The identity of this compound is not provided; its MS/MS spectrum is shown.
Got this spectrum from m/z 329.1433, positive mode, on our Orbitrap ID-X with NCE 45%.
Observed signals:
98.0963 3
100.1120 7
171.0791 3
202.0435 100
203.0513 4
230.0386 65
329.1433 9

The [M+H]+ assignment implies a neutral mass of 329.1433 - 1.0073 = 328.1360 Da.
Taking C17H20N4OS from the 24 candidates at 5 ppm (+0.7 ppm error, RDBE 10).
Fragment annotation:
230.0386 C11H8N3OS+, loss of C6H13N
202.0435 C10H8N3S+, loss of C7H13NO
100.1120 C6H14N+, loss of C11H7N3OS
Formula C17H20N4OS - structure CC1CCN(C(=O)CSc2ccc(-c3cccnc3)nn2)CC1.
